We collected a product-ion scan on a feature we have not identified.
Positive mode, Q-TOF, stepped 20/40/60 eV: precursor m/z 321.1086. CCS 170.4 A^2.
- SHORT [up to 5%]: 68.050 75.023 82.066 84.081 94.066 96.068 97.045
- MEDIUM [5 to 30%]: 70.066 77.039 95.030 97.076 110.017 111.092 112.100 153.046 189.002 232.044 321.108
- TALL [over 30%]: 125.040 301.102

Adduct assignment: [M+H]+. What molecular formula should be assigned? C13H18F2N2O3S. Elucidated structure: c1c(S(=O)(=O)N2CCNCC(C)(F)C2)ccc(F)c1OC. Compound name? 6-fluoro-1-(4-fluoro-3-methoxybenzenesulfonyl)-6-methyl-1,4-diazepane.
